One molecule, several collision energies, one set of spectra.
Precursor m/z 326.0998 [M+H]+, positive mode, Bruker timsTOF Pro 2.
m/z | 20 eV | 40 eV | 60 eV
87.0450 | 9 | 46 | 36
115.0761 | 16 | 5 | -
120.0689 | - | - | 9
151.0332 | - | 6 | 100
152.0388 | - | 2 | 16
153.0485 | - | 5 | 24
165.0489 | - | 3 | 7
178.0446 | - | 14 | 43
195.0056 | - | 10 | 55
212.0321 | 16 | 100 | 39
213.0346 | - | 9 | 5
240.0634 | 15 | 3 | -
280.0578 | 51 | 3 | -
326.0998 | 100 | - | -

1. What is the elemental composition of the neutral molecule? C14H19N3O2S2
2. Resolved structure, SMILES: C(C)OC(=O)CCCSc1nc(N)c2c(C)c(C)sc2n1
